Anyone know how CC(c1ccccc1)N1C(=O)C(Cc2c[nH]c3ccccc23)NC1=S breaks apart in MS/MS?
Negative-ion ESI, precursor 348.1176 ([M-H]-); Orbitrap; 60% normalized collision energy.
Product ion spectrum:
57.975 999
112.981 658
218.051 172
167.061 74
71.991 33
